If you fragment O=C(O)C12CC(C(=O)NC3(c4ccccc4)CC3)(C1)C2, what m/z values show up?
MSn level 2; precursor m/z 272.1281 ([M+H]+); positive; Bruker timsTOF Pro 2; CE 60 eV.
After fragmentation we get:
# Abundant
65.039,91.054,115.055,117.070
# Less abundant
77.038,104.046,104.051
CCS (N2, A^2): 166.7
